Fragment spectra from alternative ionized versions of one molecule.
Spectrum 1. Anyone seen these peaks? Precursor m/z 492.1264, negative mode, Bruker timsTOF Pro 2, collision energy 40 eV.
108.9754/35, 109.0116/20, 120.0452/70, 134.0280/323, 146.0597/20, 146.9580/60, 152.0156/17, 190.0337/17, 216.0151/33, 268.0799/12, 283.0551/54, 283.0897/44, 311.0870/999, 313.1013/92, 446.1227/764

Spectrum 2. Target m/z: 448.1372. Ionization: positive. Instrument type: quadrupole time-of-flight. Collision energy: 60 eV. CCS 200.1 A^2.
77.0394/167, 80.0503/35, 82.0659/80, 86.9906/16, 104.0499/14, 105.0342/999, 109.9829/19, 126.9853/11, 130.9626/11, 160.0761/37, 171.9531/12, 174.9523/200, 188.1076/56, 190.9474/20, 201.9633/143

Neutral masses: 447.1282 from 492.1264 as [M+HCOO]-; 447.1299 from 448.1372 as [M+H]+.
Top-ranked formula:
C21H25N3O4S2
Assigned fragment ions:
from the [M+H]+ precursor, 201.9633 C6H4NO3S2+, 174.9523 C5H3O3S2+, 105.0342 C7H5O+, 82.0659 C5H8N+, 77.0394 C6H5+
Connectivity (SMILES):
O=C(NC1CCN(C(=O)c2sccc2S(=O)(=O)N2CCCC2)CC1)c1ccccc1
